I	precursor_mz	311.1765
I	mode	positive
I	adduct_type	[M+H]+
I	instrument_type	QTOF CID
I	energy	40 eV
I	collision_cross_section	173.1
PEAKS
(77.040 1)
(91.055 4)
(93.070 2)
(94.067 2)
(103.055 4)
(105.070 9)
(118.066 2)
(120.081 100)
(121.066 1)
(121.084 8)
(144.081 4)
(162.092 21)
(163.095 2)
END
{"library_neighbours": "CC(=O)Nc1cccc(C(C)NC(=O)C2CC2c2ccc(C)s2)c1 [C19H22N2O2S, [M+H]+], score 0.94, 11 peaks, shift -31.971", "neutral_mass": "310.1681", "candidate_formulas": "C11H24ClFN6O (+2.6 ppm), C19H22N2O2 (+3.5 ppm), C16H23F5 (-8.9 ppm); 25 CHNOPSFCl formulas within 10 ppm", "formula": "C19H22N2O2", "smiles": "CC(=O)Nc1cccc(C(C)NC(=O)CCc2ccccc2)c1"}
